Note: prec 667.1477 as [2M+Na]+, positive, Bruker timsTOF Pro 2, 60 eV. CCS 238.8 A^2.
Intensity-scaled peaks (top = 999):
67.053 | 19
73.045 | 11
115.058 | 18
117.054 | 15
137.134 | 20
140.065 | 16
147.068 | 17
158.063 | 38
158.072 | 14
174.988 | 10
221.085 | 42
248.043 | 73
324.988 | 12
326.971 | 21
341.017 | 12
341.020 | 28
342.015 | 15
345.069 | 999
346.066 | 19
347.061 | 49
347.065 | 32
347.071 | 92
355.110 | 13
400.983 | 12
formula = C15H15FN2O3S
precursor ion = C30H30F2N4NaO6S2+
groups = sulfonamide, benzene ring, pyridine, aryl fluoride
name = N-[1-(3-fluoropyridin-2-yl)ethyl]-2,3-dihydro-1-benzofuran-7-sulfonamide
smiles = CC(NS(=O)(=O)c1cccc2c1OCC2)c1ncccc1F
